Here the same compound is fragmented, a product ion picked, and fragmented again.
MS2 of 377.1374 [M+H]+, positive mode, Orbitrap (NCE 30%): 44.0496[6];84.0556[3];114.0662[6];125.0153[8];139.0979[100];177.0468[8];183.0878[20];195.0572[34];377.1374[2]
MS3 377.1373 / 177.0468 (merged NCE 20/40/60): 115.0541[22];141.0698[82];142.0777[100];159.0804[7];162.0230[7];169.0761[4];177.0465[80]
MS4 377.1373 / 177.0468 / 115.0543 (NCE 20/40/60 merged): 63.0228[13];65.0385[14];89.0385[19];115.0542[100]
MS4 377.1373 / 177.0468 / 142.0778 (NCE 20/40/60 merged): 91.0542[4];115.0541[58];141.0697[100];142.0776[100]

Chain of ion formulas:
C18H22ClN4O3+, minus C7H12N4O3 gives C11H10Cl+, minus C2H3Cl gives C9H7+
C18H22ClN4O3+, minus C7H12N4O3 gives C11H10Cl+, minus Cl gives C11H10+
Formula	C18H21ClN4O3
Smiles	n1nc2n(c1C)CC(C(=O)O)N(C(=O)CC(C)Cc1ccc(Cl)cc1)C2
